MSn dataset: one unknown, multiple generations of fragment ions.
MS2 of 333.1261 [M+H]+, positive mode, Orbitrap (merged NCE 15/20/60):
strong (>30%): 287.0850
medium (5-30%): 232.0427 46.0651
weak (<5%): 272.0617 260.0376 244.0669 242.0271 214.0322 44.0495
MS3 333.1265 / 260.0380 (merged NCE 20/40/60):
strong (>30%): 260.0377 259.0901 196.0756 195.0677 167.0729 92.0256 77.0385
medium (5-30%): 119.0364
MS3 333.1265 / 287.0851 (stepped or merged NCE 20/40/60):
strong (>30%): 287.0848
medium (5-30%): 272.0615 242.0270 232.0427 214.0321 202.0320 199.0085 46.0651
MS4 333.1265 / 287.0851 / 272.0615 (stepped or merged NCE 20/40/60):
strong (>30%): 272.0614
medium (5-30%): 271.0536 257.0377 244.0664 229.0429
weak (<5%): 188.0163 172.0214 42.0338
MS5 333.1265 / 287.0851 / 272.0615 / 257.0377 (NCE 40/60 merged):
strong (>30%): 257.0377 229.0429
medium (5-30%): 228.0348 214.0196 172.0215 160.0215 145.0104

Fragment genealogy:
C17H21N2O3S+, minus C4H11N gives C13H10NO3S+
C17H21N2O3S+, minus C2H6O gives C15H15N2O2S+, minus CH3 gives C14H12N2O2S+, minus CH3 gives C13H9N2O2S+
{"formula": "C17H20N2O3S", "smiles": "C(=O)(OCC)c1c(-c2ccc(OC)cc2)csc1N=CN(C)C"}
